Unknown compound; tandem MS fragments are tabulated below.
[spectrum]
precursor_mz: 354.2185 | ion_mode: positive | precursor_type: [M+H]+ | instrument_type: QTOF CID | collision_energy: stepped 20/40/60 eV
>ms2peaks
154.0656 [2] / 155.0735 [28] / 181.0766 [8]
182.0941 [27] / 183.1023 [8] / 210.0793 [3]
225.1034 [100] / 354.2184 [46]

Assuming [M+H]+, subtracting the adduct gives 354.2185 - 1.0073 = 353.2112 Da for the neutral.
Accurate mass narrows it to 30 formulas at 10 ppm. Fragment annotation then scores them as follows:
C12H29FN7O2P +2.2 ppm, 73%
C21H27N3O2 +2.5 ppm, 80%
C11H25F2N9O2 +3.7 ppm, 61%
Preferred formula C21H27N3O2 -- +2.5 ppm, RDBE 10, strongest fragment support.
Given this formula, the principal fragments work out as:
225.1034 C14H13N2O+, loss of C7H15NO
210.0793 C13H10N2O+, loss of C8H18NO
181.0766 C12H9N2+, loss of C9H19NO2
155.0735 C11H9N+, loss of C10H19N2O2
Fragment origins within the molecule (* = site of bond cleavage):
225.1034 *C(=O)NC(C)c1ccc(-c2ccncc2)cc1
210.0793 *C(=O)NC(*)c1ccc(-c2ccncc2)cc1
181.0766 *NC(*)c1ccc(-c2ccncc2)cc1
155.0735 *c1ccc(-c2ccncc2)cc1
What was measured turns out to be COC1CCN(C(=O)NC(C)c2ccc(-c3ccncc3)cc2)C(C)C1, i.e. C21H27N3O2.
